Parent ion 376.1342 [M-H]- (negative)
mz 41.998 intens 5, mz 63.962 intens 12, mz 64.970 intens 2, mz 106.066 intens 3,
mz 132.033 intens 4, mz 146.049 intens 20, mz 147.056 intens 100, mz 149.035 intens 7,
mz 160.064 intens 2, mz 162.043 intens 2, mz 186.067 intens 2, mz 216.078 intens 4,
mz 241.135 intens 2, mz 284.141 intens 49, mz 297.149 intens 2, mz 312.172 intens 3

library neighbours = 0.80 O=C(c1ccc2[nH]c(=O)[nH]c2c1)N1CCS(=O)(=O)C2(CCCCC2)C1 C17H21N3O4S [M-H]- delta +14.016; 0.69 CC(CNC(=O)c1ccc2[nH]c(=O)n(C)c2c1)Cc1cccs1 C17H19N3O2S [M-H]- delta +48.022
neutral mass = 377.1409
formula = C18H23N3O4S
fragments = 284.141 C16H18N3O2-, 147.056 C8H7N2O-, 146.049 C8H6N2O-
smiles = Cn1c(=O)[nH]c2ccc(C(=O)N3CCS(=O)(=O)C4(CCCCC4)C3)cc21
instrument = Orbitrap ID-X
collision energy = NCE 60%
